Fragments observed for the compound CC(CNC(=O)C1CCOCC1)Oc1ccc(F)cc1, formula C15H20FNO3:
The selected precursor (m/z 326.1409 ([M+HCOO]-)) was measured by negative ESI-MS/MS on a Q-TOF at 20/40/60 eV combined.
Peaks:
m/z 91.019 [5] 98.001 [3] 111.025 [100] 180.027 [2]
Collision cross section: 178.6
